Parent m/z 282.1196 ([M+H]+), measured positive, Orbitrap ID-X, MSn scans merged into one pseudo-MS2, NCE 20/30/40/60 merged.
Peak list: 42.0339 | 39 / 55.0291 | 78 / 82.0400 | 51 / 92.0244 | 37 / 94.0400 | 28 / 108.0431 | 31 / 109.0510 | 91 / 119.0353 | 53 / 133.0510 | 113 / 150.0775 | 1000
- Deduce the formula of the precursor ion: C11H16N5O4+
- List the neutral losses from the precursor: C5H8O4 (an anhydropentose) to 150.0775
- Which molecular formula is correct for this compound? C11H15N5O4
- Degree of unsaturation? 7
- Identify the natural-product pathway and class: Carbohydrates; Nucleosides; Purine nucleos(t)ides
- Substructure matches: alcohol, imidazole, pyrimidine
- What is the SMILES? Cn1cnc2c(ncn2C2OC(CO)C(O)C2O)c1=N
- Proper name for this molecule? 1-Methyladenosine
